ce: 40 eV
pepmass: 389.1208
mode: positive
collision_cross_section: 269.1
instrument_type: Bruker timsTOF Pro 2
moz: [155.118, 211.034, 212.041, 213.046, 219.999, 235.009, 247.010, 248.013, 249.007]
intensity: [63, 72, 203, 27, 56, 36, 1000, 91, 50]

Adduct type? [M+H]+
State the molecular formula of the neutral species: C19H21ClN4OS
Enter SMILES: s1ccn2c(CN3CCCC(CC(N)=O)C3)c(-c3ccc(Cl)cc3)nc12
